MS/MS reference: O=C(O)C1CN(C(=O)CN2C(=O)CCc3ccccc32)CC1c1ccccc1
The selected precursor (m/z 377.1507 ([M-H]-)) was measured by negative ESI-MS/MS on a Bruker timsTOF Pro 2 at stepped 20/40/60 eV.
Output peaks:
377.151   1.00 C22H21N2O4-; 190.088   0.56 C11H12NO2-; 185.073   0.49 C11H9N2O-; 117.071   0.45 C9H9-; 203.083   0.17 C11H11N2O2-; 128.049   0.05; 192.114   0.04; 333.165   0.04 C21H21N2O2-; 186.072   0.04; 293.121   0.04
